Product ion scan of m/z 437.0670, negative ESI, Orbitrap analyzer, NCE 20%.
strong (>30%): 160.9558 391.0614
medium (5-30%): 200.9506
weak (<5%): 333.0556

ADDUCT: [M+HCOO]-
NEUTRAL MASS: 392.0694
PRECURSOR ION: C20H19Cl2N2O5-
FRAGMENTS: 391.0614 C19H17Cl2N2O3-, 200.9506 C8H3Cl2O2-, 160.9558 C6H3Cl2O-
NEUTRAL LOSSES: CH2O2 (formic acid from the adduct) to 391.0614
FORMULA: C19H18Cl2N2O3
RDBE: 11
SMILES: O=C(COc1ccc(Cl)cc1Cl)Nc1cccc(N2CCCCC2=O)c1
